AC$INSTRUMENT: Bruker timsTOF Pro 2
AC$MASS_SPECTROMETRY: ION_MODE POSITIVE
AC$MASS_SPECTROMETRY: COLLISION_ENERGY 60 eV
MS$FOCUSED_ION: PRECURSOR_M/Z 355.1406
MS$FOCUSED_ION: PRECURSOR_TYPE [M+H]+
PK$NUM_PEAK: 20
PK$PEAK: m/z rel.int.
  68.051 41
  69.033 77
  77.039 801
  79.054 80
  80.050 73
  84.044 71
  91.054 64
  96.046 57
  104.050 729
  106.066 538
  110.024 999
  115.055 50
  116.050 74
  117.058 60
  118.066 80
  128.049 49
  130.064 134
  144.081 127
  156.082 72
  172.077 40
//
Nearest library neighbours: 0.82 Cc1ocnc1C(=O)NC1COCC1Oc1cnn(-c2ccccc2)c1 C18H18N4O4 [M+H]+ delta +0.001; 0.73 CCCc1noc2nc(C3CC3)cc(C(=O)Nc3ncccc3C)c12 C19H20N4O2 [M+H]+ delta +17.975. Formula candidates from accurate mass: C18H18N4O4 (+1.5 ppm), C10H22F4N4O3S (-4.4 ppm), C18H19ClN6 (-7.5 ppm), C23H18N2O2 (-9.9 ppm); 77 CHNOPSFCl formulas within 10 ppm. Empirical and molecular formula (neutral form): C18H18N4O4. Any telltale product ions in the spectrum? 77.039 = phenyl. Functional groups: amide, benzene ring, pyrazole. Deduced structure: O(c1cnn(-c2ccccc2)c1)C1COCC1NC(=O)c1nocc1C.
